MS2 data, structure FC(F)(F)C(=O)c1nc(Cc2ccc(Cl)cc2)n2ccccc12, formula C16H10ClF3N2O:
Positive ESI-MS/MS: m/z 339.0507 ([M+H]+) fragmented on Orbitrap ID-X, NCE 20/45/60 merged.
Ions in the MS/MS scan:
peak 119.0365 137
peak 125.0152 398
peak 130.0525 64
peak 205.0762 24
peak 206.0840 37
peak 214.0420 68
peak 227.0427 211
peak 241.0528 65
peak 269.0477 543
peak 284.0756 22
peak 287.0583 191
peak 339.0506 999
